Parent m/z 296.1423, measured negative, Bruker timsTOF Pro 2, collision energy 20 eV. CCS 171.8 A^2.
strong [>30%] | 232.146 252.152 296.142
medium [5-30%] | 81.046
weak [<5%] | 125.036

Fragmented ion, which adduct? [M-H]-. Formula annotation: C14H20FN3O3. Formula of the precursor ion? C14H19FN3O3-. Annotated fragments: 252.152 C13H19FN3O-; 232.146 C13H18N3O-; 81.046 C4H5N2-. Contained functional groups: carboxylic acid, amide, pyrazole. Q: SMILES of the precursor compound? CC(NC(=O)c1c(C(=O)O)cnn1C)C1CCC(F)CC1. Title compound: 5-{[1-(4-fluorocyclohexyl)ethyl]carbamoyl}-1-methyl-1H-pyrazole-4-carboxylic acid.
